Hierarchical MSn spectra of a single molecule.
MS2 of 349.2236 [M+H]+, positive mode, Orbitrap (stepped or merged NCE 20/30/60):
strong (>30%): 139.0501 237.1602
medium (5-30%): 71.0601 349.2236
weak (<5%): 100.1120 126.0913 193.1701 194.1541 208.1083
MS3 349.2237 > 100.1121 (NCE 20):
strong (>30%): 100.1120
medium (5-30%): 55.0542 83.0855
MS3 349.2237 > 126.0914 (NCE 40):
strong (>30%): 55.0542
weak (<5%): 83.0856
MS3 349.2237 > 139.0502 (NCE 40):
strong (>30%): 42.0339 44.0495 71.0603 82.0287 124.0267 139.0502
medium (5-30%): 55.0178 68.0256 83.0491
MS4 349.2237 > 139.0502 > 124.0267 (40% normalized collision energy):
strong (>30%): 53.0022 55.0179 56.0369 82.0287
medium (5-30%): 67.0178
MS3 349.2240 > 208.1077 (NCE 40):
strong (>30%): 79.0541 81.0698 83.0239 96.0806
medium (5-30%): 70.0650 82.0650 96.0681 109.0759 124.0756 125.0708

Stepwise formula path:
C18H29N4O3+ -(C12H15N3O3)-> C6H14N+
C18H29N4O3+ -(C11H17N3O2)-> C7H12NO+
C18H29N4O3+ -(C12H22N2O)-> C6H7N2O2+ -(CH3)-> C5H4N2O2+
C18H29N4O3+ -(C8H15NO)-> C10H14N3O2+
{"formula": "C18H28N4O3", "smiles": "COc1nn(C)cc1C(=O)N1CCC(C(=O)N2CCCC(C)C2)CC1"}
